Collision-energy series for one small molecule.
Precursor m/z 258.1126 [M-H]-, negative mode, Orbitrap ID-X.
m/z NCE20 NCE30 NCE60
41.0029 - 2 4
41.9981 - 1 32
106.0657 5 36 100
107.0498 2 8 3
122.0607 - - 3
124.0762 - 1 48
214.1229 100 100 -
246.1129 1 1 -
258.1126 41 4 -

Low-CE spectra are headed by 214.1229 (C14H16NO-); high-CE spectra are headed by 106.0657 (C7H8N-).
fragments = 214.1229 C14H16NO-; 124.0762 C7H10NO-; 106.0657 C7H8N-; 41.9981 CNO-
formula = C15H17NO3
smiles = Cc1ccc(NC(=O)C2C3CCCC32)cc1C(=O)O
